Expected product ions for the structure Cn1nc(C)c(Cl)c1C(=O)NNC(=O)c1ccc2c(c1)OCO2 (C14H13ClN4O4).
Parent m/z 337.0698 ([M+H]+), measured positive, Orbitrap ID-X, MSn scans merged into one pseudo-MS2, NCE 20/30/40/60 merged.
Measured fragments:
[54.0338,3]
[63.0228,2]
[65.0385,74]
[103.0060,2]
[121.0283,30]
[131.0370,19]
[139.0392,3]
[149.0233,100]
[163.0501,4]
[178.9858,3]
[205.9971,8]
[263.0309,7]
[319.0593,2]
[337.0689,20]
